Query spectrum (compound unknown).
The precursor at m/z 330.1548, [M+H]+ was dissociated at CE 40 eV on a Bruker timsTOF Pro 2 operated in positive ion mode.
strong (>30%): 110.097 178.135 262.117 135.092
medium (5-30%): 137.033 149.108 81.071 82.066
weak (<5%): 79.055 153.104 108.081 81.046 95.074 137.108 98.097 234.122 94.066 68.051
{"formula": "C14H18F3N5O", "groups": "tertiary amine; piperidine; pyrazole; trifluoromethyl", "smiles": "FC(F)(F)Cc1noc(CN2CCC(Cn3cccn3)CC2)n1", "name": "4-[(1H-pyrazol-1-yl)methyl]-1-{[3-(2,2,2-trifluoroethyl)-1,2,4-oxadiazol-5-yl]methyl}piperidine"}
